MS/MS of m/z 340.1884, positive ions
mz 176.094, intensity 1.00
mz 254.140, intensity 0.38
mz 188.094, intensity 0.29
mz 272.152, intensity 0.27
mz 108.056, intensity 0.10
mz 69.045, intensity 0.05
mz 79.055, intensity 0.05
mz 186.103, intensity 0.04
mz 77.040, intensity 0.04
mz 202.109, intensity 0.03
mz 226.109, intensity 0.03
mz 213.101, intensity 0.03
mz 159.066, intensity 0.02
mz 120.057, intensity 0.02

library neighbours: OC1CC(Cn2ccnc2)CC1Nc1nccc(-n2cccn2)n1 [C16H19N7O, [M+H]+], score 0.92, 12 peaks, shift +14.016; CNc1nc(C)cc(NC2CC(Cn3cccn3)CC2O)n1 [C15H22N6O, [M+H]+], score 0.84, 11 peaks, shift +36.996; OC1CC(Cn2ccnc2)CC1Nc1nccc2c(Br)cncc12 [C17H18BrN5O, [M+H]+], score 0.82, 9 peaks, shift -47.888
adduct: [M+H]+
candidate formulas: C17H21N7O (+1.1 ppm), C16H31ClFNOS (+3.6 ppm), C10H26N7O4P (+8.1 ppm); 33 CHNOPSFCl formulas within 10 ppm
formula: C17H21N7O
rdbe: 11
smiles: Cc1cc(-n2cccn2)nc(NC2CC(Cn3ccnc3)CC2O)n1
name: rac-(1R,2R)-4-[(1H-imidazol-1-yl)methyl]-2-{[4-methyl-6-(1H-pyrazol-1-yl)pyrimidin-2-yl]amino}cyclopentan-1-ol
instrument: Bruker timsTOF Pro 2
collision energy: 40 eV
ccs: 176.9
